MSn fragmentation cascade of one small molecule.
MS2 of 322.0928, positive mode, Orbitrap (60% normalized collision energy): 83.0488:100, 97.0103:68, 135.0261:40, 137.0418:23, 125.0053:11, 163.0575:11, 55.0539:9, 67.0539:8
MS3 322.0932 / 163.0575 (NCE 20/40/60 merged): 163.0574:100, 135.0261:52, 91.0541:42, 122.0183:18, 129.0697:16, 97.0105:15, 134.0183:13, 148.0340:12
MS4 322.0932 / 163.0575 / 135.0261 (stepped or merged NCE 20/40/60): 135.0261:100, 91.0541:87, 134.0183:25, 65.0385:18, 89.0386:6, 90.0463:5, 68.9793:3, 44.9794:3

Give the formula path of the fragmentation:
C16H20NO2S2+, minus C6H9NO2S gives C10H11S+, minus C2H4 gives C8H7S+
adduct: [M+H]+
formula: C16H19NO2S2
smiles: Cc1csc(C(=O)NC(c2cccs2)C2CCOCC2)c1
